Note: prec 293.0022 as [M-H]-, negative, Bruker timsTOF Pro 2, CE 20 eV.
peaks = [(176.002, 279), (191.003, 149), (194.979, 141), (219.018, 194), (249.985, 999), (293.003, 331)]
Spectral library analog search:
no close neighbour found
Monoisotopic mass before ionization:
294.0091
Candidate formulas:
C10H7ClN6OS (+1.4 ppm), C9H8ClF5O3 (+4.3 ppm), C6H6F4N2O7 (-5.6 ppm), C7H10F4N2O2S2 (-8.5 ppm); 73 CHNOPSFCl formulas within 10 ppm
Composition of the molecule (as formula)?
C10H7ClN6OS
Parent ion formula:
C10H6ClN6OS-
Which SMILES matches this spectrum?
NC(=O)CSc1nc2ccc(Cl)cc2c2nnnn12
Putative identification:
2-({9-chloro-[1,2,3,4]tetrazolo[1,5-c]quinazolin-5-yl}sulfanyl)acetamide
